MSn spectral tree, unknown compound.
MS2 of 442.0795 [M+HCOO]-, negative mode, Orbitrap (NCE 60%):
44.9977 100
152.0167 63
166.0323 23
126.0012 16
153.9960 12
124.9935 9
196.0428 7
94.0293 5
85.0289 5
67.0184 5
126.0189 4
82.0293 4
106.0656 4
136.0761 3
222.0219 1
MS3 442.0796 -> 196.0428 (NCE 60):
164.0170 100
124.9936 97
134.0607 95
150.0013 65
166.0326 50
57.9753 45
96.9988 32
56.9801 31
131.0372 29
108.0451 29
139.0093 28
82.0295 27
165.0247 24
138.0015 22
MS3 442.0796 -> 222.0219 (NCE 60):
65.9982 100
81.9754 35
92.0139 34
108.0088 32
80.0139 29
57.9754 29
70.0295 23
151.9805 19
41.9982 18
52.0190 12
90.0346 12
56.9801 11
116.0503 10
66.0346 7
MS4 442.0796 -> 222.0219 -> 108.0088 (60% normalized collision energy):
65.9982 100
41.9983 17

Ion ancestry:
C18H20NO10S- -(C9H10O8)-> C9H10NO2S-
C18H20NO10S- -(C8H12O7)-> C10H8NO3S-
{"formula": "C17H19NO8S", "smiles": "Cc1oc(=O)oc1COC(=O)C1=C(C2CCCO2)SC2C(C(C)O)C(=O)N12", "name": "Faropenem daloxate"}
